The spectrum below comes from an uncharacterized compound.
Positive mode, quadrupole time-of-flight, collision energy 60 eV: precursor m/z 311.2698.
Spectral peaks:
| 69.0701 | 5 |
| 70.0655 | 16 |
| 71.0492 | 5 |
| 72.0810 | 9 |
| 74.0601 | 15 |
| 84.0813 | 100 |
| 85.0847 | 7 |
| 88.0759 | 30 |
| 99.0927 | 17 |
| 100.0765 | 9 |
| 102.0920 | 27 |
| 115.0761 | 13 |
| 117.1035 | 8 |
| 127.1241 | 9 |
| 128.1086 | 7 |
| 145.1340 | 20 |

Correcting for [M+H]+, the parent compound comes out at 311.2698 - 1.0073 = 310.2625 Da.
Candidates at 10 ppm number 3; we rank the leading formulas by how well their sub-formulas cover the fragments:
C18H34N2O2 +1.6 ppm, 98%
C11H31FN8O +6.6 ppm, 37%
C16H33F3N2 +9.5 ppm, 3%
Fragment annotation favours C18H34N2O2, with a +1.6 ppm error and RDBE of 3.
Annotated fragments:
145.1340 C7H17N2O+, loss of C11H18O
102.0920 C5H12NO+, loss of C13H23NO
99.0927 C5H11N2+, loss of C13H24O2
88.0759 C4H10NO+, loss of C14H25NO
84.0813 C5H10N+, loss of C13H25NO2
74.0601 C3H8NO+, loss of C15H27NO
70.0655 C4H8N+, loss of C14H27NO2
Fragments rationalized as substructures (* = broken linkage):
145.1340 *OCCN1CCCN(*)CC1
99.0927 *N1CCCN(*)CC1
88.0759 *N(*)C(=O)C(C)C
Identified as CC(C)C(=O)N1CCCN(CCOC2CCCCCC2)CC1 (molecular formula C18H34N2O2).
